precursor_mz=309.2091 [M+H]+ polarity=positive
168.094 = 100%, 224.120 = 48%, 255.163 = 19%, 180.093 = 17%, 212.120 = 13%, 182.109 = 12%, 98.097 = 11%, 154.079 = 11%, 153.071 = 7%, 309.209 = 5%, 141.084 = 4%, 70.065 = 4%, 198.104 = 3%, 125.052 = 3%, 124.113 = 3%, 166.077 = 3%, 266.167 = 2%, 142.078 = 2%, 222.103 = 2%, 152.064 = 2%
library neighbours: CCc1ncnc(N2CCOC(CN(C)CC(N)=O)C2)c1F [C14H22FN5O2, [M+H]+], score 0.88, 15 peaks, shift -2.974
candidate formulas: C18H29ClN2 (-0.3 ppm), C15H32O4S (-1.0 ppm), C16H25FN4O (+1.9 ppm), C14H30FN2O2P (-3.5 ppm), C16H28N4S (-5.3 ppm); 15 CHNOPSFCl formulas within 10 ppm
formula: C16H25FN4O
fragments: 255.163 C12H20FN4O+, 224.120 C11H15FN3O+, 168.094 C8H11FN3+
groups: tertiary amine, morpholine, pyrimidine, aryl fluoride
smiles: CN(CC1CC1)CC1CN(c2ncnc(CC)c2F)CCO1
instrument: Bruker timsTOF Pro 2
collision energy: 40 eV
ccs: 170.1
